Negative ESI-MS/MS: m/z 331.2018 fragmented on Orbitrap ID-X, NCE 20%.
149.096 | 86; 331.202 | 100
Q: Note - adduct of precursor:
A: [M-H]-
Q: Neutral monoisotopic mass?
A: 332.2100
Q: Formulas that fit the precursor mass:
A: C12H25FN8O2 (+1.9 ppm), C17H30F2N2S (-2.1 ppm), C19H28N2O3 (-2.8 ppm), C17H27F3N2O (+4.6 ppm), C12H28N8OS (-4.8 ppm); 10 CHNOPSFCl formulas within 5 ppm
Q: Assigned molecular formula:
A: C19H28N2O3
Q: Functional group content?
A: amide, benzene ring
Q: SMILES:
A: Cc1ccc(C(C)C)c(OCC(=O)NNC(=O)C2CCCCC2)c1
